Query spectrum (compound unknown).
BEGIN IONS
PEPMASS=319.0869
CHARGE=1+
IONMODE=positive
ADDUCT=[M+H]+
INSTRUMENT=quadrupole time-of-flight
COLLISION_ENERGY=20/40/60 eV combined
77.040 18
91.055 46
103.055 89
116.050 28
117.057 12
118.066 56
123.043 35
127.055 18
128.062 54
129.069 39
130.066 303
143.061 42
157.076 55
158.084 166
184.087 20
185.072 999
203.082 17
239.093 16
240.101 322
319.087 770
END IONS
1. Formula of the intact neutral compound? C14H14N4O3S
2. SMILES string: c1cc(C)ccc1-c1cc(-c2nc(CS(C)(=O)=O)no2)[nH]n1
